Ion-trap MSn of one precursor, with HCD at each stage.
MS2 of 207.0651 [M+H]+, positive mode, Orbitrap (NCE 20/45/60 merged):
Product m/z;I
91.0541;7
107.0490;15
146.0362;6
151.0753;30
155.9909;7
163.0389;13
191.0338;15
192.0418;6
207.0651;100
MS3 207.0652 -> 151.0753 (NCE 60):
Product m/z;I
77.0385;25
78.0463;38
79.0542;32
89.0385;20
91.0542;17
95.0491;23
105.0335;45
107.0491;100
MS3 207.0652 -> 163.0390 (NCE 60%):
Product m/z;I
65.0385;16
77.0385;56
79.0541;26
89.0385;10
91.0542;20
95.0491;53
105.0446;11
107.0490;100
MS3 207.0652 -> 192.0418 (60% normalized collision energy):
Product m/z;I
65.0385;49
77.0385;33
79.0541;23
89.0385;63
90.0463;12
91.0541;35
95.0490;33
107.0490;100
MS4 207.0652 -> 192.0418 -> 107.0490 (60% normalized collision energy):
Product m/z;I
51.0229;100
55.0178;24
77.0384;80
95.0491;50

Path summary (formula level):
C11H11O4+ -(C2O2)-> C9H11O2+
C11H11O4+ -(C2H4O)-> C9H7O3+
C11H11O4+ -(CH3)-> C10H8O4+
formula	C11H10O4
name	Scoparone
smiles	COc1cc2ccc(=O)oc2cc1OC
